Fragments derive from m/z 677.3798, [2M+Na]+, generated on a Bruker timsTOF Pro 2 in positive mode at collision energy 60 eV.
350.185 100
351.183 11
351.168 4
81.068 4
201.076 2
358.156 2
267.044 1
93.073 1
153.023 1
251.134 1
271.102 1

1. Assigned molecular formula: C19H25N3O2
2. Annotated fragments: 350.185 C19H25N3NaO2+
3. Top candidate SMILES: CC(C)Cn1nc(C(=O)N(C(C)C)C2CC2)c2ccccc2c1=O
